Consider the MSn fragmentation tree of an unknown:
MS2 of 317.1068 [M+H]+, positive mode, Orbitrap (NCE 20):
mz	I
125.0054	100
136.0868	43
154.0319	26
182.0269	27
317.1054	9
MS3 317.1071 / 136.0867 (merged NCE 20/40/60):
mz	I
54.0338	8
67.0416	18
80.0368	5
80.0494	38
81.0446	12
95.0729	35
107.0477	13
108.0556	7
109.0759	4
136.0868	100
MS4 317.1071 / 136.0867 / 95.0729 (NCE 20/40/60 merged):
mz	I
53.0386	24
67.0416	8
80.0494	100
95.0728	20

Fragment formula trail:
C15H17N4O2S+, minus C8H7NO2S gives C7H10N3+, minus CHN2 gives C6H9N+
1. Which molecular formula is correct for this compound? C15H16N4O2S
2. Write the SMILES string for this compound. CCn1cccc1-c1noc(CNC(=O)c2sccc2C)n1
